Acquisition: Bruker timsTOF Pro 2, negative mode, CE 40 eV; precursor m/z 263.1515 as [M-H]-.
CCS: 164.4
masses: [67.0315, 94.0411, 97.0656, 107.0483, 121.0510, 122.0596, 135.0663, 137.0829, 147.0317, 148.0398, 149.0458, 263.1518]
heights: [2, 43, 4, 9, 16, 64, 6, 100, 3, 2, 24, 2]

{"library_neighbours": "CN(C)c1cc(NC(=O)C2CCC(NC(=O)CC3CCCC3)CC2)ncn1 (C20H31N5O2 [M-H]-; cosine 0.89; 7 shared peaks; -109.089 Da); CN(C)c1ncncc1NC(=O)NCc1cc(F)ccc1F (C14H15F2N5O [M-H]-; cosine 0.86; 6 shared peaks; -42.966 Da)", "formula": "C13H20N4O2", "precursor_ion": "C13H19N4O2-", "fragments": "149.0458 C6H5N4O-, 137.0829 C6H9N4-, 135.0663 C6H7N4-, 122.0596 C7H8NO-, 121.0510 C5H5N4-, 107.0483 C7H7O-, 97.0656 C6H9O-, 94.0411 C4H4N3-", "smiles": "CN(C)c1ncncc1NC(=O)C1CCCOCC1"}
